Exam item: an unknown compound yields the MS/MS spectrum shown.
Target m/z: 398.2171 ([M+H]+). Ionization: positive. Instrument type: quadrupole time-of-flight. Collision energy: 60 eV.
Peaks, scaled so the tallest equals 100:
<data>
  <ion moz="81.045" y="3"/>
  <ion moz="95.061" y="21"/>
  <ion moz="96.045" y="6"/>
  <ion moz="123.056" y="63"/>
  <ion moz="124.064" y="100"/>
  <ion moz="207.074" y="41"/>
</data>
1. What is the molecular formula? C19H26F3N5O
2. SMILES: Cc1cccc(NCC2CCN(Cc3c(C)nn(C)c3OCC(F)(F)F)C2)n1
